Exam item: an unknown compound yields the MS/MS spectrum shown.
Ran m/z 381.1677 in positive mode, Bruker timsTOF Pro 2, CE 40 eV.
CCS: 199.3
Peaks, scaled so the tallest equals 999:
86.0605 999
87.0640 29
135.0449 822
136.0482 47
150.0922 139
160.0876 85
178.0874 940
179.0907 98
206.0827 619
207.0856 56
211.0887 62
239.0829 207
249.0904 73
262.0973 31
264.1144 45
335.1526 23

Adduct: [M+H]+
Formula: C19H20N6O3
Smiles: c1(C(=O)Nc2cccc(-n3nnnc3C)c2)ccccc1OCC(=O)N(C)C
Name: 2-[(dimethylcarbamoyl)methoxy]-N-[3-(5-methyl-1H-1,2,3,4-tetrazol-1-yl)phenyl]benzamide
